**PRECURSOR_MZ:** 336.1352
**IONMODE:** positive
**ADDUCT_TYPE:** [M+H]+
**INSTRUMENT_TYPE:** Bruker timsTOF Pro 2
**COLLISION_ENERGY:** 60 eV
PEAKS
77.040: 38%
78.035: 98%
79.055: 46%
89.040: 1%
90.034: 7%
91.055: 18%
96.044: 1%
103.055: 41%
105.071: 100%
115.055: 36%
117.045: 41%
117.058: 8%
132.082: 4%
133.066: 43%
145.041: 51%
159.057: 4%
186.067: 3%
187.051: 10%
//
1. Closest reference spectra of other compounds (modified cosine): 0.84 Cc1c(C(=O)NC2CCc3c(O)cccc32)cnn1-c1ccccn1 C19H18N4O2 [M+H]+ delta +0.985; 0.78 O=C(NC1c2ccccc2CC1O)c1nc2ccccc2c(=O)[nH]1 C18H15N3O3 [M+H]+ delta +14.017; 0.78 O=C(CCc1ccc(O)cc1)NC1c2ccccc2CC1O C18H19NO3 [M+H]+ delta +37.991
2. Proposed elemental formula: C19H17N3O3
3. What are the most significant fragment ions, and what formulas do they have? 145.041 C8H5N2O+; 133.066 C9H9O+; 105.071 C8H9+; 79.055 C6H7+; 78.035 C5H4N+
4. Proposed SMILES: Cc1onc(-c2ccccn2)c1C(=O)NC1c2ccccc2CC1O
